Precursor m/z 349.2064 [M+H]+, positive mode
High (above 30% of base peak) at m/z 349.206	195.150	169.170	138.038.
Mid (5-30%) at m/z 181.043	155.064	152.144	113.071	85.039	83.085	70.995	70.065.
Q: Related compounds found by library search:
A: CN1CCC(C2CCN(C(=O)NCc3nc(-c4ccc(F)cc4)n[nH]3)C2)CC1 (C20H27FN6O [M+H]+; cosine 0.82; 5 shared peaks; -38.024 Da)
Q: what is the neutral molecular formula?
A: C18H28N4OS
Q: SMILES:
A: O=C(NCc1csc(C2CC2)n1)NC1CCN(CC2CCCC2)C1
Q: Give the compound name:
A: 1-[1-(cyclopentylmethyl)pyrrolidin-3-yl]-3-[(2-cyclopropyl-1,3-thiazol-4-yl)methyl]urea
Q: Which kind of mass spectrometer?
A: Bruker timsTOF Pro 2
Q: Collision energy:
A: stepped 20/40/60 eV
Q: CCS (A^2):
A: 188.9
